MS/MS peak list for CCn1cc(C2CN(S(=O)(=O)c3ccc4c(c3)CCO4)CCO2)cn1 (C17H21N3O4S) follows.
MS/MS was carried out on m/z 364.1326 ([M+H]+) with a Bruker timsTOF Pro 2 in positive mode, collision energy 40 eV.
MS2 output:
150.103,100
119.050,85
181.122,51
183.012,45
135.045,45
109.076,14
123.092,12
125.071,10
164.119,10
91.055,9
121.076,8
137.099,7
135.092,6
107.061,6
97.076,6
95.060,6
CCS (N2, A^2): 186.7
